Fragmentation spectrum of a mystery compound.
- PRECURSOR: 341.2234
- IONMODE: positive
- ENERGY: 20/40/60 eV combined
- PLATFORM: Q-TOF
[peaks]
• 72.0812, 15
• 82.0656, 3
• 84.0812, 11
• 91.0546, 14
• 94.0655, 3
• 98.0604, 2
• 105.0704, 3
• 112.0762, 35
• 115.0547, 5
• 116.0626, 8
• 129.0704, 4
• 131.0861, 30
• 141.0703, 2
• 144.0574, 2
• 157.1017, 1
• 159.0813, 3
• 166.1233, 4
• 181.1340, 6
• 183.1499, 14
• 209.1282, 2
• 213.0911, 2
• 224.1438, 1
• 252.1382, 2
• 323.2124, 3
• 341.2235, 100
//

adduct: [M+H]+
formula: C21H28N2O2
smiles: Cc1ccc(C=CCC(=O)N2CCC(C(=O)N3CCCC3)CC2)cc1
name: 4-(4-methylphenyl)-1-[4-(pyrrolidine-1-carbonyl)piperidin-1-yl]but-3-en-1-one
